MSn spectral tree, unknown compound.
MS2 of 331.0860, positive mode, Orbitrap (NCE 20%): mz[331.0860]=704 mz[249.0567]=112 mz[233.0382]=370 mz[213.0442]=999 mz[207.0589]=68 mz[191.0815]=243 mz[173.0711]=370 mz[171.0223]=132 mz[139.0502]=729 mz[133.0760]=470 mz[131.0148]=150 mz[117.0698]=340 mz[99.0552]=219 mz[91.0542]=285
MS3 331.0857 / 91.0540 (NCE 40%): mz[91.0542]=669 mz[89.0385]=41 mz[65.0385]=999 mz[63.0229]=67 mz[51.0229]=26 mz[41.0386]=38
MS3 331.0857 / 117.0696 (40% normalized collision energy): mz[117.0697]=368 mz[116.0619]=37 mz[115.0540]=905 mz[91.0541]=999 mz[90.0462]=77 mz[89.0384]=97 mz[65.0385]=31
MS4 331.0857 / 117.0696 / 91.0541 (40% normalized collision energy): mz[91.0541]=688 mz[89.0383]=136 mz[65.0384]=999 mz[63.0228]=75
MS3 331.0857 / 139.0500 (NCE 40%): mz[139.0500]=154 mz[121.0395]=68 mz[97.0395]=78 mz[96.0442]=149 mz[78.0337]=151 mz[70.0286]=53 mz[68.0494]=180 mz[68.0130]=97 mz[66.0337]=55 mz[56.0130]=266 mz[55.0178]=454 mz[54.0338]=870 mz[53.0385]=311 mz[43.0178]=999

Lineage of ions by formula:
C15H15N4O3S+, minus C8H8N4O3S gives C7H7+
C15H15N4O3S+, minus C9H8N2OS gives C6H7N2O2+
adduct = [M+H]+
formula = C15H14N4O3S
smiles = Cc1cc(NC(=O)CSc2nnc(Cc3ccccc3)o2)no1
